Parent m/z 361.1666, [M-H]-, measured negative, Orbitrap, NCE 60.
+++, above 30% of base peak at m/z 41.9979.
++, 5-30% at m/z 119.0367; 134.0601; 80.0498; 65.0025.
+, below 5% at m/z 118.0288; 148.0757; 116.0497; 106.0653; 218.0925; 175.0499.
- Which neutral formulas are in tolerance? C21H22N4O2 (-1.1 ppm), C16H23ClN8 (+1.3 ppm), C20H26O6 (+2.6 ppm), C14H22N10S (-3.0 ppm); 33 CHNOPSFCl formulas within 5 ppm
- MolecularFormula: C21H22N4O2
- Exercise: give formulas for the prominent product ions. 41.9979 CNO-
- What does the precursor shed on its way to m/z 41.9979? C20H21N3O
- Telltale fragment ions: 41.9979 = cyanate
- Structure, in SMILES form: c12nc(C(C)C)cc(C(=O)NCCc3c[nH]c4ccccc34)c1c(C)no2
